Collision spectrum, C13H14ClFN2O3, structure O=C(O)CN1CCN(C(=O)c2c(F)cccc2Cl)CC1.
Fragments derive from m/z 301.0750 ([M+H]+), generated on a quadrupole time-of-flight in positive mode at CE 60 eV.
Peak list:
156.9876 100
128.9909 97
108.9846 31
74.0158 5
93.0140 4
94.0214 3
CCS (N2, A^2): 168.2
